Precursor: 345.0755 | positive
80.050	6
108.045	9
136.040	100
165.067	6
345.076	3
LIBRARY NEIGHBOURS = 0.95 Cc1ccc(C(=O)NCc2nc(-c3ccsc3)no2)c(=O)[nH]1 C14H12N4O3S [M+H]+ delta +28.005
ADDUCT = [M+H]+
NEUTRAL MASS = 344.0676
CANDIDATE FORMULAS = C16H13ClN4O3 (+1.8 ppm), C11H18F2N2O4S2 (+1.8 ppm), C19H9FN4O2 (-7.9 ppm); 119 CHNOPSFCl formulas within 10 ppm
FORMULA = C16H13ClN4O3
SMILES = Cc1ccc(C(=O)NCc2nc(-c3ccc(Cl)cc3)no2)c(=O)[nH]1
INSTRUMENT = Bruker timsTOF Pro 2
COLLISION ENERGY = 20/40/60 eV combined
CCS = 183.9
